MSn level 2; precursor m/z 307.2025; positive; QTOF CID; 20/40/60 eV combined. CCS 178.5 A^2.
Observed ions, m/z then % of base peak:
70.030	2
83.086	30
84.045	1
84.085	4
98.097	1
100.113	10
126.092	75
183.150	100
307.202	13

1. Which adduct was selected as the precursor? [M+H]+
2. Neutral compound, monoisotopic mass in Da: 306.1943
3. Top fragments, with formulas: 183.150 C10H19N2O+; 126.092 C7H12NO+; 100.113 C6H14N+; 83.086 C6H11+
4. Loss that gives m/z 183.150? C7H8O2
5. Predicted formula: C17H26N2O3
6. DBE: 6
7. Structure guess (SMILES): COc1cccc(OC(C)CNC(=O)N2C(C)CCC2C)c1
